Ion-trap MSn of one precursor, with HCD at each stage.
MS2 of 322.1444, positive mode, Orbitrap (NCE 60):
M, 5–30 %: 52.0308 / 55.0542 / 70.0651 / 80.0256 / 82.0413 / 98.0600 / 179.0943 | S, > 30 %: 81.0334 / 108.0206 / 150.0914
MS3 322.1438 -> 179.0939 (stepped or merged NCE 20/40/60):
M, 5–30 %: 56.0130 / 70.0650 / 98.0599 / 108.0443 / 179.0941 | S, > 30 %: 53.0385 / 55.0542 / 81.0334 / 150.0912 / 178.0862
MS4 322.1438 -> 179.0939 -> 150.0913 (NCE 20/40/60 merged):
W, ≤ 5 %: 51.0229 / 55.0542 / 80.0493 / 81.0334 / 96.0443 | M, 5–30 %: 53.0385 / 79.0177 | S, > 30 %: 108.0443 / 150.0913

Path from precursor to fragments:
C20H20NO3+ -(C10H7O)-> C10H13NO2+ -(CHO)-> C9H12NO+
1. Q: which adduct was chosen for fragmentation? [M+H]+
2. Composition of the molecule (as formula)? C20H19NO3
3. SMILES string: O=C(c1ccc(COc2cccc3ccccc23)o1)N1CCCC1
